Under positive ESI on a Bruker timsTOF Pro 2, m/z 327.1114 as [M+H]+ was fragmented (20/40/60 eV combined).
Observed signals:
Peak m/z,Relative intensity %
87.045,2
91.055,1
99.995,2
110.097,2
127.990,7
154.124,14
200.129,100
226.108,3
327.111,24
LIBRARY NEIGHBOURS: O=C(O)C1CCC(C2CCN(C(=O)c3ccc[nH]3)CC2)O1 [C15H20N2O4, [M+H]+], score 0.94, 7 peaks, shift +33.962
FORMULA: C15H19ClN2O4
FRAGMENTS: 200.129 C10H18NO3+, 154.124 C9H16NO+, 127.990 C5H3ClNO+
NAME: (2R,5S)-5-[1-(4-chloro-1H-pyrrole-2-carbonyl)piperidin-4-yl]oxolane-2-carboxylic acid
SMILES: c1[nH]c(C(=O)N2CCC(C3CCC(C(=O)O)O3)CC2)cc1Cl
